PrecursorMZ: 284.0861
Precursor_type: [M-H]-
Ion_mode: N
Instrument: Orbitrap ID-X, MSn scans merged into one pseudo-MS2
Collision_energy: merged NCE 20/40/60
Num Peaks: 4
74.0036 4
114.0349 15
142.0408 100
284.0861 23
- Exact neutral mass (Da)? 285.0936
- Formula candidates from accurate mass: C15H15N3OS (-0.7 ppm), C7H19N5O3S2 (+1.6 ppm), C7H17ClFN7S (-1.7 ppm); 14 CHNOPSFCl formulas within 5 ppm
- What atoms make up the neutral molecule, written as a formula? C15H15N3OS
- Proposed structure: c1ccc2c(-c3nc(C4CCOCC4)cs3)n[nH]c2c1
